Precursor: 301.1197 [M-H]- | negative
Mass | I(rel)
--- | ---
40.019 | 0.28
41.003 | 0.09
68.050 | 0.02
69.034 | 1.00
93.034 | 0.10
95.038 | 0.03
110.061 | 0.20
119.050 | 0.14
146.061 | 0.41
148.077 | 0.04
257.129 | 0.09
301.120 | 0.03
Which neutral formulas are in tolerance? C16H18N2O4 (+1.1 ppm), C12H25F2O2PS (-3.7 ppm), C15H23ClO4 (-5.0 ppm); 21 CHNOPSFCl formulas within 5 ppm
Which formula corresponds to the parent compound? C16H18N2O4
Label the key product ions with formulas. 257.129 C15H17N2O2-; 148.077 C9H10NO-; 146.061 C9H8NO-; 119.050 C8H7O-; 110.061 C6H8NO-; 93.034 C6H5O-; 41.003 C2HO-; 40.019 C2H2N-
Enter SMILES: Cc1noc(C)c1CN1CCOc2ccccc2C1C(=O)O
Instrument: Orbitrap ID-X, MSn scans merged into one pseudo-MS2
Energy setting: NCE 15/20/40/60 merged
